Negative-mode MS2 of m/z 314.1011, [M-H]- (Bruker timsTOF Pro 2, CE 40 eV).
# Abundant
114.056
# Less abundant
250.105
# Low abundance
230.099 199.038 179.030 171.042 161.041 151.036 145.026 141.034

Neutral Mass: 315.1082
Formula: C15H16F3NO3
Fragments: 250.105 C14H14F2NO-, 171.042 C9H6F3-, 151.036 C9H5F2-, 145.026 C7H4F3-, 114.056 C5H8NO2-
Smiles: O=C(O)C1CCCN1C(=O)CCc1ccc(C(F)(F)F)cc1
Name: 1-{3-[4-(trifluoromethyl)phenyl]propanoyl}pyrrolidine-2-carboxylic acid
